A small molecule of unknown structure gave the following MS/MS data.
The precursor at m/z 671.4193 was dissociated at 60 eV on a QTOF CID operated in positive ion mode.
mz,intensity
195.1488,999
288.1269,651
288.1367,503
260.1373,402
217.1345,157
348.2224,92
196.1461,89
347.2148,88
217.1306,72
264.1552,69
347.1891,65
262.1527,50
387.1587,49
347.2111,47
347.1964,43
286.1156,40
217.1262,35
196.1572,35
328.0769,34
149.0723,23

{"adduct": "[2M+Na]+", "formula": "C16H28N4O3", "smiles": "C1CN(CC(=O)NC(=O)NCCC)CCN1C(=O)C1CCCC1", "name": "1-[2-(4-cyclopentanecarbonylpiperazin-1-yl)acetyl]-3-propylurea"}
